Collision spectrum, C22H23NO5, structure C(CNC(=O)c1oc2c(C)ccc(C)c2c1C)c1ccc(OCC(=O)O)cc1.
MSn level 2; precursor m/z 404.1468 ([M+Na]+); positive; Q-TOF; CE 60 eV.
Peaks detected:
**INTENSE [> 30 %]** 187.076 131.086
**MODERATE [5–30 %]** 116.063 115.053 105.070 103.053 91.054 86.061
Collision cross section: 193.3
